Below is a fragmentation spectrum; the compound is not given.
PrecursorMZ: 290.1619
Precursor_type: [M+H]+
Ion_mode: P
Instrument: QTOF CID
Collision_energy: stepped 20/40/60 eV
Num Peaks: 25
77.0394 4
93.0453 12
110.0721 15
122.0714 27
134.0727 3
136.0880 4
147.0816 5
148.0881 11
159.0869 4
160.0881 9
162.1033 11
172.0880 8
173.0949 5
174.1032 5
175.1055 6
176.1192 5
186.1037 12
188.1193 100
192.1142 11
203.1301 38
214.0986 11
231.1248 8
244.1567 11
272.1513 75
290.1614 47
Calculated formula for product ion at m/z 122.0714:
C6H8N3+
Neutral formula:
C14H19N5O2
Which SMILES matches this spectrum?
Cc1cnc(N2CCCC(O)(Cc3nc(C)no3)C2)nc1
